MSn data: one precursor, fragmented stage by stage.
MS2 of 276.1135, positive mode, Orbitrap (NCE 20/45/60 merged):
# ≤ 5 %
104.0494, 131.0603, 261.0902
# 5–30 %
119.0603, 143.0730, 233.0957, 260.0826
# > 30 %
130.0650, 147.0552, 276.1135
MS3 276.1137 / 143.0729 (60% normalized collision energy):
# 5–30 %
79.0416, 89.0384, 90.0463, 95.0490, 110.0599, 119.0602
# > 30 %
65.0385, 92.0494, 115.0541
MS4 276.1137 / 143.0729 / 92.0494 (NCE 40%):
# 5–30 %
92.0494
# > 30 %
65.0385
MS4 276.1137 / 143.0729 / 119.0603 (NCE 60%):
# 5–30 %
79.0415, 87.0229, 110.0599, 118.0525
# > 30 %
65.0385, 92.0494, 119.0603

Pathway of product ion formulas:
C17H14N3O+, minus C7H5N2O gives C10H9N+
adduct	[M+H]+
formula	C17H13N3O
smiles	Cn1cc(C=C2C(=O)Nc3cccnc32)c2ccccc21
